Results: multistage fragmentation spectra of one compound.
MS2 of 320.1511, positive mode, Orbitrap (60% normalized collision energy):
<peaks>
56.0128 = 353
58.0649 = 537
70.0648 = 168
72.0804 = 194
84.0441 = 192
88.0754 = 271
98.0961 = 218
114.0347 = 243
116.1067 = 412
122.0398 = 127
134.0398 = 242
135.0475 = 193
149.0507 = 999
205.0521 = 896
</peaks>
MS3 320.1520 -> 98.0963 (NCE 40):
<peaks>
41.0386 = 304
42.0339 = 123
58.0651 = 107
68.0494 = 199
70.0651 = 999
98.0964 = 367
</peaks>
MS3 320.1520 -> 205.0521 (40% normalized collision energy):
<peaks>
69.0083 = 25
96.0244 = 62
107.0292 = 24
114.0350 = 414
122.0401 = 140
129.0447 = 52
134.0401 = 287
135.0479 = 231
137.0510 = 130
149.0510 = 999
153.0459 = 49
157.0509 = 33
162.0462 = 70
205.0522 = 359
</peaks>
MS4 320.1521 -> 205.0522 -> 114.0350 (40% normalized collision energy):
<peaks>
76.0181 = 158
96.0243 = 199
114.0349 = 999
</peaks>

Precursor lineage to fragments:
C15H19FN5O2+ -(C9H7FN4O2)-> C6H12N+
C15H19FN5O2+ -(C6H13NO)-> C9H6FN4O+
Adduct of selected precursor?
[M+H]+
Based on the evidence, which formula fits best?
C15H18FN5O2
Structural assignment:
CC1COCCCN1C(=O)Nc1ccn(-c2ncccc2F)n1
